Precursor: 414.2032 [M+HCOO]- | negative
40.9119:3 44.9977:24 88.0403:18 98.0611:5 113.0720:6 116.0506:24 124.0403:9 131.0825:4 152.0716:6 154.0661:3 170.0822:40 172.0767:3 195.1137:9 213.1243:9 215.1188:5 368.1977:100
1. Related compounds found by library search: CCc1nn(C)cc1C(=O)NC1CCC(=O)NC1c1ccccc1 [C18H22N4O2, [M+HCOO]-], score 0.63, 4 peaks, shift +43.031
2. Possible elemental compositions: C21H27N3O3 (-0.7 ppm), C16H28ClN7O (+1.7 ppm), C16H27F4N3O2 (+2.9 ppm); 20 CHNOPSFCl formulas within 5 ppm
3. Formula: C21H27N3O3
4. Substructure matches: amide; benzene ring; indole; morpholine
5. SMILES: CC(NC(=O)C1CCC1)C(=O)N1CCOCC1Cc1c[nH]c2ccccc12
6. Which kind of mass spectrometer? Orbitrap ID-X, MSn scans merged into one pseudo-MS2
7. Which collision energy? stepped or merged NCE 15/20/40/60
